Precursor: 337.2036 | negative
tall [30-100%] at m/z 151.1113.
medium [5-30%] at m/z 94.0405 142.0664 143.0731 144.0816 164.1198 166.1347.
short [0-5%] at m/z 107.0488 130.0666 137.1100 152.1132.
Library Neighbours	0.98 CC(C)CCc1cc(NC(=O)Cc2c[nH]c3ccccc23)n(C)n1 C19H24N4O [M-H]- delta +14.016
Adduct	[M-H]-
Formula	C20H26N4O
Fragments	166.1347 C9H16N3-, 164.1198 C9H14N3-, 144.0816 C10H10N-, 142.0664 C10H8N-, 94.0405 C4H4N3-
Smiles	Cc1cccc2c(CC(=O)Nc3cc(CCC(C)C)nn3C)c[nH]c12
Instrument	Bruker timsTOF Pro 2
Collision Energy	60 eV
Ccs	204.9
